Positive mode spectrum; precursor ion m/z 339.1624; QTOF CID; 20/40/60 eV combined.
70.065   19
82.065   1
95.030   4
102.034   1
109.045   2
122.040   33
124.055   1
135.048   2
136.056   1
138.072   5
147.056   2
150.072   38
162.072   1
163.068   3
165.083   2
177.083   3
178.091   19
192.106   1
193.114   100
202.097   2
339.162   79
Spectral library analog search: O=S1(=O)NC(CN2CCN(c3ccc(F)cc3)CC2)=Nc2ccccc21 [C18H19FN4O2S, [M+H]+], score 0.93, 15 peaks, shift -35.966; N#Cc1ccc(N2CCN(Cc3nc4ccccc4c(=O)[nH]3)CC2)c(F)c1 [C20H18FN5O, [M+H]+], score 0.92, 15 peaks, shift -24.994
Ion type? [M+H]+
Formulas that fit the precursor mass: C16H20F2N4O2 (-0.9 ppm), C19H19FN4O (+2.5 ppm), C19H22N4S (-4.1 ppm), C16H25F3O2S (+7.1 ppm), C16H23FN4OS (-7.5 ppm); 47 CHNOPSFCl formulas within 10 ppm
MolecularFormula: C19H19FN4O
Molecular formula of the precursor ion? C19H20FN4O+
Notable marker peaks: 109.045 = fluorobenzyl
Identify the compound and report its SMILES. c1cccc2nc(CN3CCN(c4ccccc4F)CC3)[nH]c(=O)c12
Substance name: 2-{[4-(2-fluorophenyl)piperazin-1-yl]methyl}-3,4-dihydroquinazolin-4-one
